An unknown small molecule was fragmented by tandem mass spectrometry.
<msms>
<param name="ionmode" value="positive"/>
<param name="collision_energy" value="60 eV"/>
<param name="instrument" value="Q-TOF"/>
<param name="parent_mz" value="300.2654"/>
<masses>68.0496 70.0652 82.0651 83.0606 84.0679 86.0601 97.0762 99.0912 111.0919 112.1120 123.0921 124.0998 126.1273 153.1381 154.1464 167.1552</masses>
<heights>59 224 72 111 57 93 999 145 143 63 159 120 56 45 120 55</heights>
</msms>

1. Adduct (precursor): [M+H]+
2. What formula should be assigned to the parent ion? C16H34N3O2+
3. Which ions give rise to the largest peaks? 123.0921 C7H11N2+, 111.0919 C6H11N2+, 99.0912 C5H11N2+, 97.0762 C5H9N2+, 70.0652 C4H8N+
4. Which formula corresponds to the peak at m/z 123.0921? C7H11N2+
5. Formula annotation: C16H33N3O2
6. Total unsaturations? 2
7. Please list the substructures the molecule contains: amide; alcohol; tertiary amine; piperazine
8. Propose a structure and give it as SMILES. CCCCC(C(N)=O)N1CCN(CC(O)C(C)(C)C)CC1
